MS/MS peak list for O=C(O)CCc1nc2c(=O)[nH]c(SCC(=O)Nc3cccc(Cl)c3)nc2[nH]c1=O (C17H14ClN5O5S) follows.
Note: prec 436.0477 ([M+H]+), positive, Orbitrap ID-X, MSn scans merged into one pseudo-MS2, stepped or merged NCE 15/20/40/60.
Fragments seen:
291.0182 100
263.0232 16
235.0283 8
233.9967 69
224.0123 33
206.0018 12
204.0403 18
196.0174 14
194.0558 10
178.0069 7
176.0454 11
139.0501 13
124.0088 8
119.0239 11
93.0446 8
91.0290 10
